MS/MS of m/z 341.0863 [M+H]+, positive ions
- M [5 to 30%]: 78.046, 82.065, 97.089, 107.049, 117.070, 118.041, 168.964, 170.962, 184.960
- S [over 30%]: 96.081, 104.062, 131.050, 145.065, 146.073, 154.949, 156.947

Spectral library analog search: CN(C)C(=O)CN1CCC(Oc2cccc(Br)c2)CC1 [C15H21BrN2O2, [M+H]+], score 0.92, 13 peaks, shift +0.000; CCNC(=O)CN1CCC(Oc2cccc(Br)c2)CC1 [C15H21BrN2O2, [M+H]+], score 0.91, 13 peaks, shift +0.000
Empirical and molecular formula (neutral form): C15H21BrN2O2
Propose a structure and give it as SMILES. CNC(=O)CCN1CCC(Oc2cccc(Br)c2)CC1
MS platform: Bruker timsTOF Pro 2
Collision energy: 60 eV
Collision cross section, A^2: 178.3
